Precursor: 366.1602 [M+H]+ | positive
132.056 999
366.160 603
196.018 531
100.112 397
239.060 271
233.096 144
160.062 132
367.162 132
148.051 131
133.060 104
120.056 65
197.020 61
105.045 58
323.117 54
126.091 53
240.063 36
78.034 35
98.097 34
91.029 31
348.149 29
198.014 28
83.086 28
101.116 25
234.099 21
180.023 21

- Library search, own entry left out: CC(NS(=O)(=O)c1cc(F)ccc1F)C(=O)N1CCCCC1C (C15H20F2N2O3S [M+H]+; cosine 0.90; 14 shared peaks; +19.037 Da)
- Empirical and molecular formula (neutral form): C16H23N5O3S
- What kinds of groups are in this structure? amide; sulfonamide; pyridine; piperidine; pyrazole
- SMILES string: C(C)(NS(=O)(=O)c1cnc2c(cnn2C)c1)C(=O)N1CCCCC1C
- Substance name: 1-methyl-N-[1-(2-methylpiperidin-1-yl)-1-oxopropan-2-yl]-1H-pyrazolo[3,4-b]pyridine-5-sulfonamide
- MS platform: Bruker timsTOF Pro 2
- Energy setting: stepped 20/40/60 eV
- CCS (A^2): 186.9
